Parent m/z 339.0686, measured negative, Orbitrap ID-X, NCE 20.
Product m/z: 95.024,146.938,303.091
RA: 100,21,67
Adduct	[M+Cl]-
Neutral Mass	304.0994
Formula	C14H16N4O2S
Fragments	303.091 C14H15N4O2S-, 95.024 C4H3N2O-
